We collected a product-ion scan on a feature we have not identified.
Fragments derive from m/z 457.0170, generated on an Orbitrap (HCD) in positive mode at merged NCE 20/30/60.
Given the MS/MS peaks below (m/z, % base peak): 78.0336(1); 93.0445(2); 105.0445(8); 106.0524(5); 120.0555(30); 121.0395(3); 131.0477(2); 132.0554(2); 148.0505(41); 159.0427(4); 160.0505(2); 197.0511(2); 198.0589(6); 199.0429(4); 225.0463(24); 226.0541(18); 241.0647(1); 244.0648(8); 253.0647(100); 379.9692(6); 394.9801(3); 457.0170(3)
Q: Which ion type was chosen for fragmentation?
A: [M+H]+
Q: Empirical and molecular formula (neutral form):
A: C16H14FIN4O3
Q: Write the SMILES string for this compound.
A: n1cc2ccc(C(=O)NOCCO)c(Nc3ccc(I)cc3F)n2c1
